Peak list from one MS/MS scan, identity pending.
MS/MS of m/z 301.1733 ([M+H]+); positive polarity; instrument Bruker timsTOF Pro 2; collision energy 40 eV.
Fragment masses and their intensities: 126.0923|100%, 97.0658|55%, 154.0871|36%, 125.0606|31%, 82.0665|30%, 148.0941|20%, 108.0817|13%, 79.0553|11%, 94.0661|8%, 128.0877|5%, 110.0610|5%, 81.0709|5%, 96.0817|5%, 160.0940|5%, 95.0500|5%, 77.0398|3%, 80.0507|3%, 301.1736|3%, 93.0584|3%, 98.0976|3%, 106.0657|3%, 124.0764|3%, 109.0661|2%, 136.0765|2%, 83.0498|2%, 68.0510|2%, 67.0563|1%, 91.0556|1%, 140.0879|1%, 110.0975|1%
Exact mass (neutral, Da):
300.1649
Elemental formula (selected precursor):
C15H23F2N2O2+
For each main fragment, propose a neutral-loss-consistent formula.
154.0871 C8H12NO2+, 126.0923 C7H12NO+, 97.0658 C6H9O+
Any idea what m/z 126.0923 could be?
C7H12NO+
Going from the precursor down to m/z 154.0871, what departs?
C7H11F2N
So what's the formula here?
C15H22F2N2O2
Sum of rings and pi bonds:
5
Does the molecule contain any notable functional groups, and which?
amide; secondary amine; piperidine; pyrrolidine
Deduced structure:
C12CCOCC1(C(=O)N1CCC3(CC1)CC3(F)F)CNC2
